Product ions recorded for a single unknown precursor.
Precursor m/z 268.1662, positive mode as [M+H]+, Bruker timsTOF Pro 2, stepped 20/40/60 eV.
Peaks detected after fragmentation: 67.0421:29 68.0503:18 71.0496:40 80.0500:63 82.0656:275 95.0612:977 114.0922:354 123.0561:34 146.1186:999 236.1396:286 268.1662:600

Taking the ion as [M+H]+, the neutral mass is 268.1662 - 1.0073 = 267.1589 Da.
The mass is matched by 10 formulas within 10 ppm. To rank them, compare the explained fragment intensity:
C13H21N3O3 +2.4 ppm, 91%
C7H22N7O2P +6.2 ppm, 65%
C10H22FN3O4 -1.9 ppm, 45%
C11H26NO4P -3.8 ppm, 45%
Preferred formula C13H21N3O3 -- +2.4 ppm, RDBE 5, strongest fragment support.
What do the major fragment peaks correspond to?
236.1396 C12H18N3O2+, loss of methanol (CH4O)
146.1186 C7H16NO2+, loss of C6H6N2O
123.0561 C6H7N2O+, loss of C7H15NO2
114.0922 C6H12NO+, loss of C7H10N2O2
95.0612 C5H7N2+, loss of C8H15NO3
82.0656 C5H8N+, loss of C8H14N2O3
80.0500 C5H6N+, loss of C8H16N2O3
71.0496 C4H7O+, loss of C9H15N3O2
Substructures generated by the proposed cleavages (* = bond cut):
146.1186 *N1CC(OC)CC1COC
123.0561 *C(=O)Cc1ccn(C)n1
95.0612 *Cc1ccn(C)n1
The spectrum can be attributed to 1-[(2S,4R)-4-methoxy-2-(methoxymethyl)pyrrolidin-1-yl]-2-(1-methyl-1H-pyrazol-3-yl)ethan-1-one, C13H21N3O3, COCC1CC(OC)CN1C(=O)Cc1ccn(C)n1.
